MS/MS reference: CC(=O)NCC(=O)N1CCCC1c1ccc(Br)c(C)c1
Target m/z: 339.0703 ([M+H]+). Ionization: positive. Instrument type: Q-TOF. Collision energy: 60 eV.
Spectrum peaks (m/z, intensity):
SHORT (up to 5%):
141.0705 [C11H9+], 182.9807 [C8H8Br+]
MEDIUM (5 to 30%):
127.0545, 128.0624 [C10H8+], 143.0859 [C11H11+], 144.0936 [C11H12+]
TALL (over 30%):
129.0701 [C10H9+]
CCS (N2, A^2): 169.2
